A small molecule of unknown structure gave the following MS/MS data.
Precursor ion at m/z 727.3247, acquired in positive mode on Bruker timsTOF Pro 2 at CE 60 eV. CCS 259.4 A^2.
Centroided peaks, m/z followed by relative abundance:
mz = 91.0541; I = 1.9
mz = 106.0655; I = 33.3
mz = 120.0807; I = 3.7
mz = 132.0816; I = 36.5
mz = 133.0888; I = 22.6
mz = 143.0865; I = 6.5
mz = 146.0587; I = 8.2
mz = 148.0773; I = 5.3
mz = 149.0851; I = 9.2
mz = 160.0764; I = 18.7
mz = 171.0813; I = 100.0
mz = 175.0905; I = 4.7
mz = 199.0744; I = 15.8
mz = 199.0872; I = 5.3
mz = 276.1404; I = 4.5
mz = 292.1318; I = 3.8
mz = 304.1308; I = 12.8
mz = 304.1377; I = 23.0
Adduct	[2M+H]+
Neutral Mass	363.1583
Precursor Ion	C42H43N6O6+
Fragments	171.0813 C12H11O+, 160.0764 C10H10NO+, 133.0888 C9H11N+, 132.0816 C9H10N+, 106.0655 C7H8N+
Formula	C21H21N3O3
Rdbe	13
Groups	amide, urea, benzene ring
Smiles	c1(NC(=O)C(C)Oc2cccc3ccccc23)ccc(CNC(N)=O)cc1
